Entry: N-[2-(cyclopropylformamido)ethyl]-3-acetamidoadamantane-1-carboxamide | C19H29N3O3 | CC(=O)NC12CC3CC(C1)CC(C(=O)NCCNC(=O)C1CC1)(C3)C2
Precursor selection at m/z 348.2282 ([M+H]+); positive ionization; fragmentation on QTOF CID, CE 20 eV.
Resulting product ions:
msms = [(111.093,91,"C6H11N2+"),(112.076,38,"C6H10NO+"),(150.129,25,"C10H16N+"),(192.139,250,"C12H18NO+"),(262.192,105,"C15H24N3O+"),(263.180,59),(280.202,32,"C15H26N3O2+"),(289.191,475,"C17H25N2O2+"),(348.228,999,"C19H30N3O3+")]
CCS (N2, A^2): 185.4
